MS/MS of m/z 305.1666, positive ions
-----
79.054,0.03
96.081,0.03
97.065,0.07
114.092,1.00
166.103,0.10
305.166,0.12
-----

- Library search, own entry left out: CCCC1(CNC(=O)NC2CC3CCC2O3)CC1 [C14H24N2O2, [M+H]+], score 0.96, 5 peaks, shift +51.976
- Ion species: [M+H]+
- Based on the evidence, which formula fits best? C17H21FN2O2
- Fragment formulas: 166.103 C10H13FN+, 114.092 C6H12NO+, 97.065 C6H9O+
- Exam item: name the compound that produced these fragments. 3-{[1-(4-fluorophenyl)cyclopropyl]methyl}-1-{7-oxabicyclo[2.2.1]heptan-2-yl}urea
- SMILES: C1CC2CC(NC(=O)NCC3(c4ccc(F)cc4)CC3)C1O2
- Which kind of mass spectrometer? Bruker timsTOF Pro 2
- Collision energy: 20 eV
- CCS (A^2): 165.8
